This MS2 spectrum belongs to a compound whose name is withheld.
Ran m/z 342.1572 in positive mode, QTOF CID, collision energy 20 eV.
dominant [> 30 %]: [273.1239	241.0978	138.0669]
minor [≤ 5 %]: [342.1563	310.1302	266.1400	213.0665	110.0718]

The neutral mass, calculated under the [M+H]+ assumption, is 342.1572 - 1.0073 = 341.1499 Da.
The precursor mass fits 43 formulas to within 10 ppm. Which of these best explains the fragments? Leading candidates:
C14H20FN5O4 0.0 ppm, 100%
C17H19N5O3 +3.3 ppm, 100%
C17H27NO2S2 +4.7 ppm, 100%
Coverage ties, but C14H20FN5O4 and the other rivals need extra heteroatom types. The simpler C17H19N5O3 is right (+3.3 ppm; RDBE 11).
Given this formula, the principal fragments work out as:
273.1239 C15H17N2O3+, loss of C2H3N3
241.0978 C14H13N2O2+, loss of C3H7N3O
213.0665 C12H9N2O2+, loss of C5H11N3O
138.0669 C6H8N3O+, loss of C11H12N2O2
These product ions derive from COC(=O)c1c(NC(=O)CCCn2cncn2)c2ccccc2n1C, molecular formula C17H19N5O3.
